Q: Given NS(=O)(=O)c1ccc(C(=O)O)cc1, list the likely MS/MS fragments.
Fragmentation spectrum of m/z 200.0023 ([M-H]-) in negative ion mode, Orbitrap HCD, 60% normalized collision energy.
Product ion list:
big peaks [above 30% of base peak] | 61.9702 79.9808
mid-size peaks [5-30%] | 63.9620
small peaks [below 5%] | 139.9934
